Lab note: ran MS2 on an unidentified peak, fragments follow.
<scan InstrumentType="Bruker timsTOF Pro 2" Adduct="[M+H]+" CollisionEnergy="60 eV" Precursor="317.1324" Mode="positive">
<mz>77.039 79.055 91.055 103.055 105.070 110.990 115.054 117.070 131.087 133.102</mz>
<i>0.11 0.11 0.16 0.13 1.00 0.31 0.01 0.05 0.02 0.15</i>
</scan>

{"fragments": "110.990 C5H3OS+, 105.070 C8H9+, 91.055 C7H7+", "diagnostic_ions": "91.055 = benzyl/tropylium; 77.039 = phenyl", "formula": "C17H20N2O2S", "groups": "amide; benzene ring; thiophene", "smiles": "s1cccc1C(=O)NCC(=O)NC(C)c1ccc(CC)cc1"}
